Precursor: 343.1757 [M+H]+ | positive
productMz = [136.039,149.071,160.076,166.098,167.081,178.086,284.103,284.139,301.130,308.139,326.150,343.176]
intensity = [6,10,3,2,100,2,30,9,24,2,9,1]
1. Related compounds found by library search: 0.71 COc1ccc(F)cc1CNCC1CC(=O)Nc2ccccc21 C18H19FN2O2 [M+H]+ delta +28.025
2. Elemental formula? C18H22N4O3
3. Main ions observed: 326.150 C18H20N3O3+; 301.130 C15H17N4O3+; 284.139 C16H18N3O2+; 284.103 C15H14N3O3+; 149.071 C8H9N2O+
4. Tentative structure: CC(C)Oc1ccc(NC(=O)c2cc(C3CC3)n(C)n2)cc1C(N)=O
5. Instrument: Orbitrap ID-X
6. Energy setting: 20% (normalized)
